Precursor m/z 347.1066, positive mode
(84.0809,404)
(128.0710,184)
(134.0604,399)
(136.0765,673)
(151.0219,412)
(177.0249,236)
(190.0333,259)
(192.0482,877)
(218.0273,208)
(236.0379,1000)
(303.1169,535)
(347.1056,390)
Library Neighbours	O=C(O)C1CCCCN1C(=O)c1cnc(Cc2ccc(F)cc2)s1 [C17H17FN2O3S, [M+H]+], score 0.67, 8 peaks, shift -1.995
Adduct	[M+H]+
Candidate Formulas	C17H18N2O4S (+1.7 ppm), C9H17ClF2N6O4 (+7.3 ppm), C21H10N6 (+7.6 ppm); 93 CHNOPSFCl formulas within 10 ppm
Formula	C17H18N2O4S
Precursor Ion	C17H19N2O4S+
Fragments	303.1169 C16H19N2O2S+; 192.0482 C10H10NOS+; 84.0809 C5H10N+
Neutral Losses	CO2 (carbon dioxide) to 303.1169
Smiles	COc1ccc(-c2ncc(C(=O)N3CCCCC3C(=O)O)s2)cc1
Name	1-[2-(4-methoxyphenyl)-1,3-thiazole-5-carbonyl]piperidine-2-carboxylic acid
Instrument	Bruker timsTOF Pro 2
Collision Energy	40 eV
Ccs	184.4
